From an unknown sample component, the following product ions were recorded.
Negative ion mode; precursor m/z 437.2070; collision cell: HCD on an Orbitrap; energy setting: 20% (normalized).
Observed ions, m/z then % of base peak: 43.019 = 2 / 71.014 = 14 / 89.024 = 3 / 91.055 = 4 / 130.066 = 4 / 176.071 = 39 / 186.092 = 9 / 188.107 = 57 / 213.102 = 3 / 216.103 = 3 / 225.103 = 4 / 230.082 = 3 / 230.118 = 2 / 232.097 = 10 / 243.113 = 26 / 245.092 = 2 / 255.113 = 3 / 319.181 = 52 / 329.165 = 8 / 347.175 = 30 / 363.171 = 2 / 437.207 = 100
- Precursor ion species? [M-H]-
- Give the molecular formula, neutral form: C25H30N2O5
- Compound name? quinapril
- Propose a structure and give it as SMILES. CCOC(=O)C(CCc1ccccc1)NC(C)C(=O)N1Cc2ccccc2CC1C(=O)O
